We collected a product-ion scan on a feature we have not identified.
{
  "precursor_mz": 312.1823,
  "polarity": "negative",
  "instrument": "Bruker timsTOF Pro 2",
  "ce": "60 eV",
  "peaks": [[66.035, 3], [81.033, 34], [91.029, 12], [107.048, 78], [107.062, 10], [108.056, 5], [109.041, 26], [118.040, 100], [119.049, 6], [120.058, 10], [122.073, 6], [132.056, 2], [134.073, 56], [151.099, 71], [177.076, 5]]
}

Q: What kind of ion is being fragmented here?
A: [M-H]-
Q: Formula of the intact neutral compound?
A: C17H23N5O
Q: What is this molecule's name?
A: 1-(1-cyclopentyl-1H-pyrrole-2-carbonyl)-2-(1H-1,2,4-triazol-3-yl)piperidine
Q: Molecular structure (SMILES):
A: [nH]1cnc(C2CCCCN2C(=O)c2cccn2C2CCCC2)n1
